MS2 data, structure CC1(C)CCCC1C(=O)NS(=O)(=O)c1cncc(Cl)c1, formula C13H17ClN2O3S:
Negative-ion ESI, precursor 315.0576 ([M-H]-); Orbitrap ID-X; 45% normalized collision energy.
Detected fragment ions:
41.9981 | 3,
92.0137 | 3,
111.9955 | 5,
127.0063 | 2,
127.9903 | 100,
140.1075 | 6,
175.9572 | 10,
190.9681 | 4,
315.0569 | 19
